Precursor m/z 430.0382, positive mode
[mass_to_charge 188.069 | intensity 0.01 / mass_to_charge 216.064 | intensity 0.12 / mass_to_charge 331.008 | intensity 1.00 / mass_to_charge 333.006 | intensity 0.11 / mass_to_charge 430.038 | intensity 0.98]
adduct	[M+H]+
formula	C17H15BrF3N3O2
precursor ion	C17H16BrF3N3O2+
fragments	331.008 C15H12BrN2O2+; 216.064 C10H9F3NO+
smiles	CN(Cc1ccc(C(=O)NCC(F)(F)F)cc1)C(=O)c1cncc(Br)c1
instrument	Bruker timsTOF Pro 2
collision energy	20 eV
ccs	182.9
